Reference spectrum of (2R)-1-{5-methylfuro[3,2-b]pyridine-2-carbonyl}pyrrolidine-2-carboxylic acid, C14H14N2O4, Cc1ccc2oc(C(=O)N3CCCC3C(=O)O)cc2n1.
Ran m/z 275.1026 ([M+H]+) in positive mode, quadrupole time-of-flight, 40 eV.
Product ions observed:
77.0393,4
79.0551,5
104.0503,5 (C7H6N+)
106.0665,22 (C7H8N+)
133.0530,3 (C8H7NO+)
134.0609,100 (C8H8NO+)
160.0405,7 (C9H6NO2+)
162.0559,88 (C9H8NO2+)
175.0882,4 (C10H11N2O+)
201.1027,5 (C12H13N2O+)
231.1135,14 (C13H15N2O2+)
247.1093,3 (C13H15N2O3+)
